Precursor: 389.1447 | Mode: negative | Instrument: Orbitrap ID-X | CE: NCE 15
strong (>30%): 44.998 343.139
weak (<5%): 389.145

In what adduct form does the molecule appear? [M+HCOO]-. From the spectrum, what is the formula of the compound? C15H19F3N4O2. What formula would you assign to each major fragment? 343.139 C15H18F3N4O2-. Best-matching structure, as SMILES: CC(C)CNC(=O)N1CCN(c2ccnc(C(F)(F)F)c2)C(=O)C1.
